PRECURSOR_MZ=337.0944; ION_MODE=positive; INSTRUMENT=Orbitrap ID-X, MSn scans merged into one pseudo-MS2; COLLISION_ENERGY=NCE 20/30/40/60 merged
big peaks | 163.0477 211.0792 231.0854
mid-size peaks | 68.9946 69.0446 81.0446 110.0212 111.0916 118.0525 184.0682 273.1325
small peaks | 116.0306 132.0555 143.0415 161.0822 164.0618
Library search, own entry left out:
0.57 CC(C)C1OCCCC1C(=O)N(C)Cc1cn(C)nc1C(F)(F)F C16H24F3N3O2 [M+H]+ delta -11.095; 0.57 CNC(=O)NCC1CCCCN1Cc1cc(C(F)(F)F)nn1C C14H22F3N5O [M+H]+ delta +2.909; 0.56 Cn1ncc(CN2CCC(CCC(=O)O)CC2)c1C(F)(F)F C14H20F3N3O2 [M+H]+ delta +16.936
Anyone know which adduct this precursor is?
[M+H]+
exact_mass_neutral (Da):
336.0868
Candidate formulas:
C12H21ClF3O3P (+0.7 ppm), C12H15F3N4O2S (+1.0 ppm), C13H20O8S (-2.3 ppm); 46 CHNOPSFCl formulas within 5 ppm
Suggest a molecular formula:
C12H15F3N4O2S
Major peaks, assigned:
163.0477 C6H6F3N2+; 111.0916 C6H11N2+; 69.0446 C3H5N2+
How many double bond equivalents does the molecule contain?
6
Report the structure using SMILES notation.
CC(C)n1ccnc1S(=O)(=O)Cc1cc(C(F)(F)F)nn1C
What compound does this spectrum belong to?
1-methyl-5-({[1-(propan-2-yl)-1H-imidazol-2-yl]sulfonyl}methyl)-3-(trifluoromethyl)-1H-pyrazole
